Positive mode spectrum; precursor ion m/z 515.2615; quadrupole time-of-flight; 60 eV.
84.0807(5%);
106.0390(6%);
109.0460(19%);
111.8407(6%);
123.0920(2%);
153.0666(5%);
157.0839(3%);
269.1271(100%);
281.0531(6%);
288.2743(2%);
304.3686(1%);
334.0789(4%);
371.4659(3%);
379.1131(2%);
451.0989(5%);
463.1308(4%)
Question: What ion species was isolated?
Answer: [2M+Na]+
Question: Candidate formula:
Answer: C14H18N2O2
Question: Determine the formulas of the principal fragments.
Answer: 269.1271 C14H18N2NaO2+; 153.0666 C7H9N2O2+; 84.0807 C5H10N+
Question: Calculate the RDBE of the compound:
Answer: 7
Question: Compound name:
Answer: 1-[1-(2,3-dihydro-1-benzofuran-3-carbonyl)pyrrolidin-3-yl]methanamine
Question: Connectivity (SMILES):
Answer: c12ccccc1C(C(=O)N1CCC(CN)C1)CO2
